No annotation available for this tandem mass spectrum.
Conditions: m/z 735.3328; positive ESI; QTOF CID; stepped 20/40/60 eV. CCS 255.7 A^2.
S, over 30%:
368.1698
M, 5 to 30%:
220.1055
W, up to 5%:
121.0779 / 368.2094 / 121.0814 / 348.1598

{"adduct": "[2M+H]+", "precursor_ion": "C34H41F6N10O2+", "formula": "C17H20F3N5O", "rdbe": "9", "groups": "amide, piperidine, pyrazole, trifluoromethyl", "smiles": "O=C(C1CCc2[nH]ncc2C1)N1CCCC(c2cc(C(F)(F)F)[nH]n2)C1"}
